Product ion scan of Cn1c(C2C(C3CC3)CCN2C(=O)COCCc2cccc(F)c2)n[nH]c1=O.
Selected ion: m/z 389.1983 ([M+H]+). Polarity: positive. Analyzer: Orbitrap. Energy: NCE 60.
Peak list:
mz,intensity,formula
192.113,10,C10H14N3O+
180.113,6,C9H14N3O+
164.082,6,C8H10N3O+
123.060,100,C8H8F+
112.050,28,C4H6N3O+
110.096,17,C7H12N+
103.054,98,C8H7+
100.050,9,C3H6N3O+
95.049,14,
93.070,9,C7H9+
81.070,7,C6H9+
79.054,9,C6H7+
